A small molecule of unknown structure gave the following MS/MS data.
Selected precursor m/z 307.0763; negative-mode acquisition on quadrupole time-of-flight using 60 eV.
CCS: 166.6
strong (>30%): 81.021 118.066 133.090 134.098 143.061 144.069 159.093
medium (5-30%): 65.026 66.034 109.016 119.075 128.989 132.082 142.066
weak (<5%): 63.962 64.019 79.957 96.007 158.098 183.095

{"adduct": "[M-H]-", "formula": "C14H16N2O4S", "smiles": "c1(S(=O)(=O)Nc2cccc(C(C)C)c2)c[nH]c(C(=O)O)c1"}
